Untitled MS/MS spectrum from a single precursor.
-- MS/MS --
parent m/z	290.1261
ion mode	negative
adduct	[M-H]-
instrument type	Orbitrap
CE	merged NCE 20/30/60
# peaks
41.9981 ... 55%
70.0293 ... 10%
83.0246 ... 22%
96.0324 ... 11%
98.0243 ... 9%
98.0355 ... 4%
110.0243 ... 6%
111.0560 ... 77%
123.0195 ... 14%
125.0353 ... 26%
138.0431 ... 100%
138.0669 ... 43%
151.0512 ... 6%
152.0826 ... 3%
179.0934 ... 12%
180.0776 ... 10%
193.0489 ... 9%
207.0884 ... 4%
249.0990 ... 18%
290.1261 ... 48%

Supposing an [M-H]- ion, M works out to 290.1261 + 1.0073 = 291.1334 Da.
Against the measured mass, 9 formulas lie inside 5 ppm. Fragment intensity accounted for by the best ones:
C13H17N5O3 +0.8 ppm, 98%
C10H18FN5O4 -3.1 ppm, 91%
C11H22N3O4P -4.9 ppm, 88%
Top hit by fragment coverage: C13H17N5O3 [+0.8 ppm, RDBE 8]
Peak-by-peak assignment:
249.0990 C11H13N4O3-, loss of acetonitrile (C2H3N)
179.0934 C8H11N4O-, loss of C5H5NO2
138.0669 C6H8N3O-, loss of C7H8N2O2
125.0353 C5H5N2O2-, loss of C8H11N3O
123.0195 C5H3N2O2-, loss of C8H13N3O
111.0560 C5H7N2O-, loss of C8H9N3O2
41.9981 CNO-, loss of C12H16N4O2; cyanate
These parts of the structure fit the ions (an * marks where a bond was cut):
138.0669 *n1nc2n(c1=O)CCCC2
111.0560 *Nc1c(C)noc1C
In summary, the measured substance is Cc1noc(C)c1NC(=O)Cn1nc2n(c1=O)CCCC2, of composition C13H17N5O3.
